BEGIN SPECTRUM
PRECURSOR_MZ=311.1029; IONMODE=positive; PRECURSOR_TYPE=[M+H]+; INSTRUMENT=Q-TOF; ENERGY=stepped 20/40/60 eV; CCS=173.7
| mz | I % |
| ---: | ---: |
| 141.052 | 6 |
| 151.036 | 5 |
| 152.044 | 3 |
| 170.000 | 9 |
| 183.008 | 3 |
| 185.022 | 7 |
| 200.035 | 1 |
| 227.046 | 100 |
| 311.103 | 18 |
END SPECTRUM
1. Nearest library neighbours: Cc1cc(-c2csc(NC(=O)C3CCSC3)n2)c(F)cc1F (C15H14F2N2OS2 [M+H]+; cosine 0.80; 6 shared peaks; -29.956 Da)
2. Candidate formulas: C15H16F2N2OS (+1.6 ppm), C10H11F5N6 (-2.9 ppm), C9H18F4N2O3S (-5.8 ppm), C17H17ClF2O (+6.5 ppm), C9H19ClN6O2S (-7.3 ppm); 57 CHNOPSFCl formulas within 10 ppm
3. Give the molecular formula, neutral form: C15H16F2N2OS
4. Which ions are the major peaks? 227.046 C10H9F2N2S+
5. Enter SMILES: CCC(C)C(=O)Nc1nc(-c2ccc(F)c(F)c2)c(C)s1
6. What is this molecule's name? N-[4-(3,4-difluorophenyl)-5-methyl-1,3-thiazol-2-yl]-2-methylbutanamide
